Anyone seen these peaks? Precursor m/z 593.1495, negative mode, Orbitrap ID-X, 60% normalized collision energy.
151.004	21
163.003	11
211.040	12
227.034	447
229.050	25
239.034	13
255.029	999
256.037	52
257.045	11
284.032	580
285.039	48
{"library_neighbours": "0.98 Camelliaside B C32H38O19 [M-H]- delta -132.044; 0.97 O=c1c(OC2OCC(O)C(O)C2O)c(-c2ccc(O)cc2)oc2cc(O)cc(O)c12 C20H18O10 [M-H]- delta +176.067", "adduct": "[M-H]-", "neutral_mass": "594.1585", "formula": "C27H30O15", "fragments": "285.039 C15H9O6-, 284.032 C15H8O6-, 256.037 C14H8O5-, 255.029 C14H7O5-", "class": "Flavonoid glycosides", "name": "kaempferol 3-neohesperidoside", "smiles": "CC1OC(OC2C(Oc3c(-c4ccc(O)cc4)oc4cc(O)cc(O)c4c3=O)OC(CO)C(O)C2O)C(O)C(O)C1O", "reported_from": "Ginkgo biloba, Clitoria ternatea and others"}
